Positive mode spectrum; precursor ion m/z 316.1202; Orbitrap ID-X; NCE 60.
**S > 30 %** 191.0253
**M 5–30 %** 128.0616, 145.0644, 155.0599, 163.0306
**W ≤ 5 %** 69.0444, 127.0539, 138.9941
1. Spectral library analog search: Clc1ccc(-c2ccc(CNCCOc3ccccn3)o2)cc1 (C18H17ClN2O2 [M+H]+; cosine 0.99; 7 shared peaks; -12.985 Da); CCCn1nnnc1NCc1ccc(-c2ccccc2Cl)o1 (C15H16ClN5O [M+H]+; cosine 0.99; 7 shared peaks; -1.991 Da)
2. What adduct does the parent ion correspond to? [M+H]+
3. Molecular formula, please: C17H18ClN3O
4. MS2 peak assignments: 191.0253 C11H8ClO+; 163.0306 C10H8Cl+; 145.0644 C10H9O+; 128.0616 C10H8+
5. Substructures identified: secondary amine; benzene ring; furan; imidazole; aryl chloride
6. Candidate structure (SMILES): Clc1cccc(-c2ccc(CNCCCn3ccnc3)o2)c1
